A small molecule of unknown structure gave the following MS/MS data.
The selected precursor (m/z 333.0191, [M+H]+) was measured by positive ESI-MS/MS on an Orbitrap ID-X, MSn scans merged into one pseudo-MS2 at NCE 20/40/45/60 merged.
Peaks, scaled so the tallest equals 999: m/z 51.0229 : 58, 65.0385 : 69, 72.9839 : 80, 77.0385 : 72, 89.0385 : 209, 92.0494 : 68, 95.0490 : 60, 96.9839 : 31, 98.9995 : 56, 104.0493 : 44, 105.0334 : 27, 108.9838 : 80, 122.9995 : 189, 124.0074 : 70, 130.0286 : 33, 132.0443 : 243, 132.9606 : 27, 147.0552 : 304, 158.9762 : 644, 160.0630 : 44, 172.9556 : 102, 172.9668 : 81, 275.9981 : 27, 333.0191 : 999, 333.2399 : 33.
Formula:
C16H10Cl2N2O2
Putative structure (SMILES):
O=C(Cn1cnc2ccccc2c1=O)c1ccc(Cl)c(Cl)c1
Which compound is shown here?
3-[2-(3,4-dichlorophenyl)-2-oxoethyl]-4(3H)-quinazolinone
